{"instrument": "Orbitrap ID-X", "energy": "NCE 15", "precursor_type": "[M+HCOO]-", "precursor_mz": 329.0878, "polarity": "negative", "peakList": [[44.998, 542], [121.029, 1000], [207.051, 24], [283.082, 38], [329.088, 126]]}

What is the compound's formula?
C13H16O7
Loss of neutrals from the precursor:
CH2O2 (formic acid from the adduct) to 283.082
What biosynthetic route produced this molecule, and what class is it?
Shikimates and Phenylpropanoids; Phenolic acids (C6-C1)
Structural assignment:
c1(OC2OC(CO)C(O)C(O)C2O)ccccc1C=O
Known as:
Helicin
Source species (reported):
Crepis foetida
